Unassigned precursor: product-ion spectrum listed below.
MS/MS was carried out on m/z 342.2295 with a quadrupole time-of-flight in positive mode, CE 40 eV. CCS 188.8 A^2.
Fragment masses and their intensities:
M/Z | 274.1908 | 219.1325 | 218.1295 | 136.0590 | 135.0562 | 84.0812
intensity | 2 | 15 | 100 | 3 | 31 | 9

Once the [M+H]+ adduct is accounted for, M = 342.2295 - 1.0073 = 341.2222 Da.
Candidates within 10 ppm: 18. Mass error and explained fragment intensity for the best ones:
C11H29ClFN9 +1.1 ppm, 87%
C16H28FN5O2 -1.4 ppm, 87%
C19H27N5O +1.9 ppm, 89%
C19H27N5O explains the most fragment signal, so it is taken as the formula (+1.9 ppm, 9 rings plus double bonds).
With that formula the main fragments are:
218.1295 C12H16N3O+, loss of C7H12N2
135.0562 C7H7N2O+, loss of C12H21N3
84.0812 C5H10N+, loss of C14H18N4O
So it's CC(C)(C)n1nc(C(=O)N2CCCC2Cn2cccn2)cc1C1CC1, which fits C19H27N5O.
